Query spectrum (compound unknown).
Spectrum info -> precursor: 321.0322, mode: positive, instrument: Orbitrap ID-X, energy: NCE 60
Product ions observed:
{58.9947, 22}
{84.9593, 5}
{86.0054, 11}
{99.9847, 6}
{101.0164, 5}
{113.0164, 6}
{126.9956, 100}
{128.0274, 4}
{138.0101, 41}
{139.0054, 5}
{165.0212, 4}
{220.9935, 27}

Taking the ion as [M+H]+, the neutral mass is 321.0322 - 1.0073 = 320.0249 Da.
Got 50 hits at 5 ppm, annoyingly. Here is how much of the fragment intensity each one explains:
C12H9ClN6OS +0.7 ppm, 98%
C11H9N6O2PS +1.2 ppm, 98%
C8H10FN6O3PS -2.3 ppm, 98%
C10H5FN8O2S +2.8 ppm, 98%
Fragment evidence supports C12H9ClN6OS and C11H9N6O2PS equally; accepted formula C12H9ClN6OS at +0.7 ppm with RDBE 11.
My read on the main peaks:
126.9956 C4H3N2OS+, loss of C8H7ClN4
113.0164 C4H5N2S+, loss of C8H5ClN4O
101.0164 C3H5N2S+, loss of C9H5ClN4O
86.0054 C3H4NS+, loss of C9H6ClN5O
Formula C12H9ClN6OS - structure O=C(Cn1nnnc1-c1ccc(Cl)cc1)Nc1nccs1.
